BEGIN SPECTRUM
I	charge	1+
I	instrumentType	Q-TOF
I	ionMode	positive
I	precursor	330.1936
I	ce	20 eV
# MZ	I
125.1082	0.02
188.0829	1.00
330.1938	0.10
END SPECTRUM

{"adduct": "[M+H]+", "formula": "C17H23N5O2", "fragments": "188.0829 C10H10N3O+", "smiles": "N1(CC(C)NC(=O)c2cc3c(C)nn(C)c3nc2C)CCCC1=O"}
